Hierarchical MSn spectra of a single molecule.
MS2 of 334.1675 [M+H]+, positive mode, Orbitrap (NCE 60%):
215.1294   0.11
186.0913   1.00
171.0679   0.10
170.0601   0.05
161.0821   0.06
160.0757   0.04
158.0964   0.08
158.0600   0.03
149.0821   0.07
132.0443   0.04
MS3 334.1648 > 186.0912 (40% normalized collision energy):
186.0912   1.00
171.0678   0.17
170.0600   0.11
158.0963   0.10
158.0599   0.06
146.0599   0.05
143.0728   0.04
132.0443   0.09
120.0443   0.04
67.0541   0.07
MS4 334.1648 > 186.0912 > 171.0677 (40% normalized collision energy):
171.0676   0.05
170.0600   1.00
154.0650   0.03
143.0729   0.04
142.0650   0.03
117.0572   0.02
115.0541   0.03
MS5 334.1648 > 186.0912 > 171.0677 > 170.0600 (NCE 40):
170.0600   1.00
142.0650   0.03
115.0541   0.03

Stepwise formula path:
C19H20N5O+ -(C7H8N4)-> C12H12NO+ -(CH3)-> C11H9NO+ -(H)-> C11H8NO+
{"formula": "C19H19N5O", "smiles": "Cn1c(N2CCCC(c3nc4ccccc4o3)C2)nc2cccnc21"}
